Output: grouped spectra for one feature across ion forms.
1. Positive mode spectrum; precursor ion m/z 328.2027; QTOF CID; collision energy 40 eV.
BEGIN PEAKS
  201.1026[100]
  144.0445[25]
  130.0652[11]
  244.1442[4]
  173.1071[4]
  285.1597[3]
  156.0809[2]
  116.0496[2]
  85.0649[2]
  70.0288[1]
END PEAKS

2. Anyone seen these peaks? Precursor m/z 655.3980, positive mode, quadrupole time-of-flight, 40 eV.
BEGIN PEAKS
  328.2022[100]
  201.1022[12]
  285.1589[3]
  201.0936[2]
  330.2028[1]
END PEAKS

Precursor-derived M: 327.1954 from 328.2027 as [M+H]+; 327.1954 from 655.3980 as [2M+H]+.
Q: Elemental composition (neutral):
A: C19H25N3O2
Q: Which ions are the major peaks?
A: from the [M+H]+ precursor, 244.1442 C14H18N3O+; 201.1026 C12H13N2O+; 173.1071 C11H13N2+; 144.0445 C9H6NO+; 130.0652 C9H8N+
Q: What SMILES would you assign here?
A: NCCCn1ccc2cc(C(=O)N3CCOCC34CCC4)ccc21
